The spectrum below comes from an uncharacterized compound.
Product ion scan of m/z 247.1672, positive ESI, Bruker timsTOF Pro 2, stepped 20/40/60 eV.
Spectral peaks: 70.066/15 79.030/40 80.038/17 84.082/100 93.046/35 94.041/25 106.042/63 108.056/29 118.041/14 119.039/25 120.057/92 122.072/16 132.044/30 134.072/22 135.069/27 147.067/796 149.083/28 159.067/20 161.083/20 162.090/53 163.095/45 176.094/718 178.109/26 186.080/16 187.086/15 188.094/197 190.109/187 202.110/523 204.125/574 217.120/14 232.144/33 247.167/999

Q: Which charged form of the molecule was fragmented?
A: [M+H]+
Q: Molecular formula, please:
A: C12H18N6
Q: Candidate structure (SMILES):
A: c1nn(C)c2nc(C)nc(N3CC(N(C)C)C3)c12
